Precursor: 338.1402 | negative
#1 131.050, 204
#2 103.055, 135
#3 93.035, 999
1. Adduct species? [M-H]-
2. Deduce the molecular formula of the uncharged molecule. C20H21NO4
3. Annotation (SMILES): O=C(O)c1ccccc1CCC(=O)N1CCC(Oc2ccccc2)C1
4. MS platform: Bruker timsTOF Pro 2
5. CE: 40 eV
6. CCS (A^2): 181.1
